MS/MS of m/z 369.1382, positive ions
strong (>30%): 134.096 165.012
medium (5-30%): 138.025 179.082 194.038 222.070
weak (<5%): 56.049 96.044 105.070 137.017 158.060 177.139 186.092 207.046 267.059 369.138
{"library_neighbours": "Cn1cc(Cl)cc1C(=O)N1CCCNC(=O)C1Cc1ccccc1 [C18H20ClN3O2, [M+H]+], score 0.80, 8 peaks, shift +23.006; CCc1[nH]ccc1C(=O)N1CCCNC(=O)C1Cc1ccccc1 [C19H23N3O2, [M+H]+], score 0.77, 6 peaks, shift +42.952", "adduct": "[M+H]+", "formula": "C19H20N4O2S", "groups": "amide, lactam, benzene ring, imidazole, thiazole", "smiles": "O=C1NCCCN(C(=O)Cc2csc3nccn23)C1Cc1ccccc1", "instrument": "Orbitrap ID-X", "collision_energy": "NCE 45"}
